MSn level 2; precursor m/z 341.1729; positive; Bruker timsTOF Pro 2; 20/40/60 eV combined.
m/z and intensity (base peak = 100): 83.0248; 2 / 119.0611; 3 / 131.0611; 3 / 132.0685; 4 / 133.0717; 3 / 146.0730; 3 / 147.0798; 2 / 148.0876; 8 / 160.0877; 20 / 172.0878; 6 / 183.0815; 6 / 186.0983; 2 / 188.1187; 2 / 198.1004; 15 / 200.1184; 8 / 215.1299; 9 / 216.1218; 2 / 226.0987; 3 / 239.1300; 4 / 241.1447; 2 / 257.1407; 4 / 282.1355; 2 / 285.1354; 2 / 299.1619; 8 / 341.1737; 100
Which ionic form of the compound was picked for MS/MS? [M+H]+
Anyone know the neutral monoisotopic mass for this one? 340.1648
What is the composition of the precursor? C17H21N6O2+
Formula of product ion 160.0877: C9H10N3+
Losses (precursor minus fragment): C2H2O (ketene) to 299.1619
Molecular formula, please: C17H20N6O2
Compute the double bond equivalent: 11
What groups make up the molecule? amide; aniline nitrogen; benzene ring; pyrrolidine; imidazole
Canonical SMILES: CC(=O)NC1(c2nc(C)no2)CCN(c2nc3ccccc3n2C)C1
